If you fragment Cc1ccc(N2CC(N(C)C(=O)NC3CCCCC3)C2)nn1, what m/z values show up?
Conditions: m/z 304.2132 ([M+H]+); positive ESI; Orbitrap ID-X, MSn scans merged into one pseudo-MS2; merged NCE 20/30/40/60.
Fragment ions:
148.0868 100 C8H10N3+
179.1291 97 C9H15N4+
304.2136 56 C16H26N5O+
136.0869 22 C7H10N3+
222.1351 18 C10H16N5O+
44.0495 13 C2H6N+
66.0338 8 C4H4N+
119.0603 8 C7H7N2+
93.0446 7 C5H5N2+
191.0928 7 C9H11N4O+
95.0603 6 C5H7N2+
70.0651 6 C4H8N+
